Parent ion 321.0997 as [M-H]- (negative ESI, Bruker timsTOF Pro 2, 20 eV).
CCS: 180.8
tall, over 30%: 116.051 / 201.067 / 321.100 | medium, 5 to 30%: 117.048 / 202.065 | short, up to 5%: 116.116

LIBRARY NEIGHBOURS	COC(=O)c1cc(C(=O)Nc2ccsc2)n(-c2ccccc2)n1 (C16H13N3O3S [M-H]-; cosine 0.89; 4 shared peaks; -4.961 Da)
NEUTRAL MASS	322.1066
CANDIDATE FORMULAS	C17H14N4O3 (+1.2 ppm), C15H16F2N4S (+1.9 ppm), C12H23ClN4S2 (+5.3 ppm), C17H14F4N2 (-7.2 ppm), C13H20ClFN2O4 (-8.0 ppm); 62 CHNOPSFCl formulas within 10 ppm
FORMULA	C17H14N4O3
FRAGMENTS	201.067 C11H9N2O2-
GROUPS	ester; amide; methoxy; benzene ring; pyridine; pyrazole
SMILES	COC(=O)c1cc(C(=O)Nc2ccncc2)n(-c2ccccc2)n1
